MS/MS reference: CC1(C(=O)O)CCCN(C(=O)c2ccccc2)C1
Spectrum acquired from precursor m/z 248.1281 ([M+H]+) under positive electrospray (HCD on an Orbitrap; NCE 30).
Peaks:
* 98.0960 / 0.06 [C6H12N+]
* 105.0331 / 1.00 [C7H5O+]
* 202.1223 / 0.26 [C13H16NO+]
* 230.1174 / 0.02 [C14H16NO2+]
